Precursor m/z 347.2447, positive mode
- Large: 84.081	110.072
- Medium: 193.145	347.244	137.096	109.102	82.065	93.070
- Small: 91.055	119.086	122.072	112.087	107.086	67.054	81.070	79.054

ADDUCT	[M+H]+
CANDIDATE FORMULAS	C19H30N4O2 (+1.6 ppm), C14H28F2N8 (-8.9 ppm), C15H26N10 (+9.3 ppm); 17 CHNOPSFCl formulas within 10 ppm
FORMULA	C19H30N4O2
SMILES	CN(c1cccnn1)C1CCN(C(=O)CCCC2CCOCC2)CC1
INSTRUMENT	Bruker timsTOF Pro 2
COLLISION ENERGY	40 eV
CCS	180.2
